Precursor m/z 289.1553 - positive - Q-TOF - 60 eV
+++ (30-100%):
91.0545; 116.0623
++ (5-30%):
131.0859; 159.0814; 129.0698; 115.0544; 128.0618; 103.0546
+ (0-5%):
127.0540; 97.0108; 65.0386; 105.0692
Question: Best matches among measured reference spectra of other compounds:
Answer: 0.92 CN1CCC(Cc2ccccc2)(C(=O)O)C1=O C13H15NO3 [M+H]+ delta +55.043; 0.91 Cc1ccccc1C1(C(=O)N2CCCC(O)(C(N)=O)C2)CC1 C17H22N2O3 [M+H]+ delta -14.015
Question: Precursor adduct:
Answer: [M+H]+
Question: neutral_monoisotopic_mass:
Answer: 288.1474
Question: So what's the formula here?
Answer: C16H20N2O3
Question: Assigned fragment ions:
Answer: 159.0814 C11H11O+, 131.0859 C10H11+, 129.0698 C10H9+, 128.0618 C10H8+, 116.0623 C9H8+, 115.0544 C9H7+, 103.0546 C8H7+, 91.0545 C7H7+
Question: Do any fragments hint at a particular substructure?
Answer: 91.0545 = benzyl/tropylium
Question: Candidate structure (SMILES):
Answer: NC(=O)C1CN(C(=O)c2ccc3c(c2)CCCC3)CCO1
